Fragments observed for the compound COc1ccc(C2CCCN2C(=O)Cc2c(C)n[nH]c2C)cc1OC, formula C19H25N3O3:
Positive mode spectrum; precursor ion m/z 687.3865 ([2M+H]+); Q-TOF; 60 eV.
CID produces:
big peaks (over 30%): [344.197	191.107	109.076]
mid-size peaks (5 to 30%): [137.071	70.065	208.133	206.128]
small peaks (up to 5%): [160.089]
Collision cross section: 255.3
